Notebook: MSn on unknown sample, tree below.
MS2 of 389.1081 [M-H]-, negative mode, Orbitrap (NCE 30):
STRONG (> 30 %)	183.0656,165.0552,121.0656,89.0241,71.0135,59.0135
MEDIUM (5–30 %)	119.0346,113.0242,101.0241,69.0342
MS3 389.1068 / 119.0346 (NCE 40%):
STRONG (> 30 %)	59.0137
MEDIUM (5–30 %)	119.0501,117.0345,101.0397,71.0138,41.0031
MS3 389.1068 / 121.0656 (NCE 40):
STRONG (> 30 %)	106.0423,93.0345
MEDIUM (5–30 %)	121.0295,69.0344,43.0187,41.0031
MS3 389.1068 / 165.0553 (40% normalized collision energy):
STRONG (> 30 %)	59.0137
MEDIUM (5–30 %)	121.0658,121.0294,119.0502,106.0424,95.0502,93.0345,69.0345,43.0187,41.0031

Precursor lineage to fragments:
C16H21O11-, minus C12H14O7 gives C4H7O4-
C16H21O11-, minus C8H12O10 gives C8H9O-
C16H21O11-, minus C7H12O8 gives C9H9O3-
FORMULA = C16H22O11
CLASS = Organic oxygen compounds / Organooxygen compounds
SMILES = CC1OC(=O)CC2C(C(=O)O)=COC(OC3OC(CO)C(O)C(O)C3O)C12
MAIN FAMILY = Oleaceae
